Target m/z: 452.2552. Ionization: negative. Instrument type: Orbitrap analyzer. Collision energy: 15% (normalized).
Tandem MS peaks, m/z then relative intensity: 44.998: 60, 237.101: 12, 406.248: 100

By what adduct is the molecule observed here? [M+HCOO]-. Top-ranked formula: C25H33N3O2. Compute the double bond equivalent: 11. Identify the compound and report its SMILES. CC(C)C1CCC(C(=O)NC(Cc2ccccc2)C(=O)NCc2ccccn2)CC1.
